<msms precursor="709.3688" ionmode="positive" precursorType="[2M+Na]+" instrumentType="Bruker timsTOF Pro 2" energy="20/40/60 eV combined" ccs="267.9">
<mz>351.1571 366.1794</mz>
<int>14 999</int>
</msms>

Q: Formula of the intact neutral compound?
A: C19H25N3O3
